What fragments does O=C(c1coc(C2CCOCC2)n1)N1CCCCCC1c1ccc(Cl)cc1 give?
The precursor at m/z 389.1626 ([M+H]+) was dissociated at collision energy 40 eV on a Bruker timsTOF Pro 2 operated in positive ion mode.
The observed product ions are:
180.0660 100 C9H10NO3+
125.0156 28 C7H6Cl+
151.0315 14 C9H8Cl+
150.0554 12 C8H8NO2+
152.0712 12 C8H10NO2+
162.0557 6 C9H8NO2+
124.0760 6 C7H10NO+
198.0784 5 C12H10N2O+
94.0654 5 C6H8N+
122.0604 4 C7H8NO+
209.0927 4 C10H13N2O3+
106.0655 4 C7H8N+
134.0605 4 C8H8NO+
389.1638 4 C21H26ClN2O3+
96.0812 3 C6H10N+
197.0929 3 C9H13N2O3+
115.0549 2 C9H7+
116.0624 2 C9H8+
CCS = 198.3
